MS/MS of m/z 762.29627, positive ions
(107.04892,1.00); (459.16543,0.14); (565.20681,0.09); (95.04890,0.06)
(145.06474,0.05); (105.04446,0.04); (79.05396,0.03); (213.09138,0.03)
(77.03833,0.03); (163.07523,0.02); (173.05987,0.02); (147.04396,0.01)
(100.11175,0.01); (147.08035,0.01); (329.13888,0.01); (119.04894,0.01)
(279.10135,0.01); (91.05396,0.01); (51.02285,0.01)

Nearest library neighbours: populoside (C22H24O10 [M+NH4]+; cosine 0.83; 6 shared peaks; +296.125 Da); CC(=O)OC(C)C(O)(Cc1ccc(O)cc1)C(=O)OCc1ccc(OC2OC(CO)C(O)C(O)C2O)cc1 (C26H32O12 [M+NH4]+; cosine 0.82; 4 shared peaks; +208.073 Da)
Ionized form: [M+NH4]+
What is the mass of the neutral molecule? 744.2629
MolecularFormula: C37H44O16
Which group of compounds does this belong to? Organooxygen compounds / Carbohydrates and carbohydrate conjugates
Detected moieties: ester; phenol; alcohol; glycoside; benzene ring
Translate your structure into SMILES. CC(=O)OC(C)C(O)(Cc1ccc(O)cc1)C(=O)OC(C)C(O)(Cc1ccc(O)cc1)C(=O)OCc1ccc(OC2OC(CO)C(O)C(O)C2O)cc1
MS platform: Orbitrap ID-X
Energy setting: merged NCE 15/20/60
